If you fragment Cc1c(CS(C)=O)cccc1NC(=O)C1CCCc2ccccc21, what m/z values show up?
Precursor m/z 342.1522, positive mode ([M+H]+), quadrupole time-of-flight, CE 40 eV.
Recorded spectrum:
mass/charge: 91.054,103.054,120.081,122.096,129.071,131.086,157.065,250.160,278.154
Rel. Int.: 0.06,0.03,0.78,0.05,0.09,1.00,0.03,0.03,0.08
